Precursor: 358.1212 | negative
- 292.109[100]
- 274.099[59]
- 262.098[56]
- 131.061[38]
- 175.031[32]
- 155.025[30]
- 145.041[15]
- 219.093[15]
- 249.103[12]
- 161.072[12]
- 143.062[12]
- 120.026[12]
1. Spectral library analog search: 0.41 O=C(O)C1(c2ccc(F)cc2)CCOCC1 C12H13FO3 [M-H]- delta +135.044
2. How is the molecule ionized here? [M+HCOO]-
3. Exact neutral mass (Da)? 313.1227
4. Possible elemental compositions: C17H16FN3O2 (+1.1 ppm), C10H16FN9S (-1.1 ppm), C11H18F3N3O4 (-6.2 ppm), C11H21ClFN3O4 (+8.1 ppm), C14H20FN3O2S (-9.7 ppm); 35 CHNOPSFCl formulas within 10 ppm
5. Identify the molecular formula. C17H16FN3O2
6. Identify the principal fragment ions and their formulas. 292.109 C17H14N3O2-; 274.099 C17H12N3O-; 262.098 C16H12N3O-
7. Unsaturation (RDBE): 11
8. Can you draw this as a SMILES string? N#Cc1ccc(F)c(CNC(=O)NC(CO)c2ccccc2)c1
9. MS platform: Bruker timsTOF Pro 2
10. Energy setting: 20/40/60 eV combined
11. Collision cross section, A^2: 184.9
